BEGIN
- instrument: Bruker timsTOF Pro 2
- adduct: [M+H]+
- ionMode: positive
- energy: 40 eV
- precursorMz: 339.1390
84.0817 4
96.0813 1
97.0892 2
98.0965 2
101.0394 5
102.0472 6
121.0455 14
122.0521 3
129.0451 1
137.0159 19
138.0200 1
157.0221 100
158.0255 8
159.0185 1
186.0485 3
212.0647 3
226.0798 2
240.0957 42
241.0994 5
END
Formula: C16H20ClFN4O
Smiles: OCc1cn(C2CCCN(CCc3c(F)cccc3Cl)C2)nn1
Name: (1-{1-[2-(2-chloro-6-fluorophenyl)ethyl]piperidin-3-yl}-1H-1,2,3-triazol-4-yl)methanol
